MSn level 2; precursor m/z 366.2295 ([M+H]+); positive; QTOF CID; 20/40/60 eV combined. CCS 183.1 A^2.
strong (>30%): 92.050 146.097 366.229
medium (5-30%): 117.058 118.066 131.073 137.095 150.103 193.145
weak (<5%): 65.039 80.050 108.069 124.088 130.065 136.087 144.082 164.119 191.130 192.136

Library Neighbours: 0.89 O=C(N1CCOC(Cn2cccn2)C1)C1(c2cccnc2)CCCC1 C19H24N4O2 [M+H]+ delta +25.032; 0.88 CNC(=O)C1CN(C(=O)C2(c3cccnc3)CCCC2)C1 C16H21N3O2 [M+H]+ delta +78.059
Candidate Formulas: C18H28FN5O2 (-1.3 ppm), C21H27N5O (+1.8 ppm), C18H33F2NO2S (+6.1 ppm), C18H31N5OS (-7.4 ppm), C19H37Cl2NO (-8.2 ppm); 24 CHNOPSFCl formulas within 10 ppm
Formula: C21H27N5O
Fragments: 193.145 C10H17N4+, 150.103 C8H12N3+, 146.097 C10H12N+, 137.095 C9H13O+, 131.073 C9H9N+, 118.066 C8H8N+, 117.058 C8H7N+, 92.050 C6H6N+
Smiles: Cc1cc(N2CCN(C(=O)C3(c4cccnc4)CCCC3)CC2)nc(C)n1
